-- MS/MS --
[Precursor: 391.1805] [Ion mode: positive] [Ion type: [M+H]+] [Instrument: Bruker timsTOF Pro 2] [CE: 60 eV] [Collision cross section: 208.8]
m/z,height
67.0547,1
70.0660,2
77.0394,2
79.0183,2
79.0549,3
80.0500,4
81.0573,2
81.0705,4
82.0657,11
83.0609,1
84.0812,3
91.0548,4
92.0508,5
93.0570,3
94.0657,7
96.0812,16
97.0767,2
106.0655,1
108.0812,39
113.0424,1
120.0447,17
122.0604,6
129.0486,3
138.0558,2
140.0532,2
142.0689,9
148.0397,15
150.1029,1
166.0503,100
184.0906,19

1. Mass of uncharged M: 390.1726
2. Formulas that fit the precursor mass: C19H26N4O3S (+1.7 ppm), C10H27ClN8O6 (-2.5 ppm), C14H27ClN8OS (+3.9 ppm), C19H31FO3S2 (+8.6 ppm); 104 CHNOPSFCl formulas within 10 ppm
3. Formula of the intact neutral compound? C19H26N4O3S
4. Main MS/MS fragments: 184.0906 C8H14N3S+; 166.0503 C8H8NO3+; 120.0447 C7H6NO+; 108.0812 C7H10N+; 96.0812 C6H10N+
5. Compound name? propan-2-yl 2,4-dimethyl-5-{[5-(piperidin-4-yl)-1,3-thiazol-2-yl]carbamoyl}-1H-pyrrole-3-carboxylate
6. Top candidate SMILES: n1cc(C2CCNCC2)sc1NC(=O)c1[nH]c(C)c(C(=O)OC(C)C)c1C
